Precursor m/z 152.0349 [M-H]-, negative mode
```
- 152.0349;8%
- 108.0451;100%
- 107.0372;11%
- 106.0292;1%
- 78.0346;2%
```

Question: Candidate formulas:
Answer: C5H9F2NS (-1.3 ppm), C7H7NO3 (-2.7 ppm)
Question: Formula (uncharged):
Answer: C7H7NO3
Question: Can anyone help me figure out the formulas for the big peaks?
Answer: 108.0451 C6H6NO-, 107.0372 C6H5NO-
Question: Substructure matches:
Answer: carboxylic acid, phenol, aniline nitrogen, benzene ring
Question: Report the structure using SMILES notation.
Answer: Nc1ccc(O)c(C(=O)O)c1
Question: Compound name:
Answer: 5-Aminosalicylic acid
Question: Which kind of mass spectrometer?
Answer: Orbitrap ID-X
Question: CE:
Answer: NCE 30%
